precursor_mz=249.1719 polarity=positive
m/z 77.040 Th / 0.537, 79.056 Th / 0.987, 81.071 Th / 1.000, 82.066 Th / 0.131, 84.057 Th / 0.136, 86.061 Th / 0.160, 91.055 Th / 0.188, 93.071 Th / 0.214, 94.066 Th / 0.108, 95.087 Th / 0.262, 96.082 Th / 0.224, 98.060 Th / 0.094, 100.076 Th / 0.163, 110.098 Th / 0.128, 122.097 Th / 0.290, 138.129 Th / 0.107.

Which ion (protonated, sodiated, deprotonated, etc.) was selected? [M+H]+
Possible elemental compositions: C10H21FN4O2 (-0.9 ppm), C11H25N2O2P (-3.0 ppm), C13H20N4O (+3.7 ppm), C13H28S2 (+5.6 ppm); 7 CHNOPSFCl formulas within 10 ppm
MolecularFormula: C13H20N4O
MS2 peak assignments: 122.097 C8H12N+, 96.082 C6H10N+, 95.087 C7H11+, 93.071 C7H9+, 91.055 C7H7+, 81.071 C6H9+, 79.056 C6H7+, 77.040 C6H5+
Structure, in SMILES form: C(=O)(c1cnnn1C)N1CCCC1C1CCCC1
MS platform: Bruker timsTOF Pro 2
CE: 60 eV
CCS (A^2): 161.5
